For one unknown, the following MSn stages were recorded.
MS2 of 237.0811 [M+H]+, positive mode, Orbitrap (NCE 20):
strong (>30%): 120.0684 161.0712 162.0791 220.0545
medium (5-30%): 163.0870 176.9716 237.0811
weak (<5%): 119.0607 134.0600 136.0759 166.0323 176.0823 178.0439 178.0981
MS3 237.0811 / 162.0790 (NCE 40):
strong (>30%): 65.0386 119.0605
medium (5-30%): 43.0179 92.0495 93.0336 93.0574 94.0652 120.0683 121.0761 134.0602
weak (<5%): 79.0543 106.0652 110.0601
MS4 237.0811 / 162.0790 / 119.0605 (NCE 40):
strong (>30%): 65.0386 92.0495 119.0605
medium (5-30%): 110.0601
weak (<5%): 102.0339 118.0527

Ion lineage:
C10H13N4OS+, minus CH3N2S gives C9H10N2O+, minus C2H3O gives C7H7N2+
Write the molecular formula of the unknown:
C10H12N4OS
Connectivity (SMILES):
CC(=O)Nc1ccc(C=NNC(N)=S)cc1
Name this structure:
Thiacetazone
